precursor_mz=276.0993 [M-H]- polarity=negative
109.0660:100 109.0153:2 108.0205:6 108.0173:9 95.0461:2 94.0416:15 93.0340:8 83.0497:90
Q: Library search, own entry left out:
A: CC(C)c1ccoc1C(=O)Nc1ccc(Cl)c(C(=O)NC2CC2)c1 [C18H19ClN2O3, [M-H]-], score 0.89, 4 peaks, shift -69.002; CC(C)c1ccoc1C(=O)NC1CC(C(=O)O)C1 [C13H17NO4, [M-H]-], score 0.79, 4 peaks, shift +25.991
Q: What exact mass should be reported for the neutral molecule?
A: 277.1063
Q: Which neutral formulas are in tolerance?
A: C13H15N3O4 (+1.2 ppm), C9H19F3NO3P (+4.0 ppm), C7H17F2N3O6 (-7.1 ppm); 21 CHNOPSFCl formulas within 10 ppm
Q: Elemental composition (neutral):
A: C13H15N3O4
Q: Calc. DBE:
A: 8
Q: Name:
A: 2-{3-[3-(propan-2-yl)furan-2-amido]-1H-pyrazol-1-yl}acetic acid
Q: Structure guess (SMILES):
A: CC(C)c1ccoc1C(=O)Nc1ccn(CC(=O)O)n1
Q: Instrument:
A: Bruker timsTOF Pro 2
Q: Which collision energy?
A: 60 eV
Q: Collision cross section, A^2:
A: 177.9
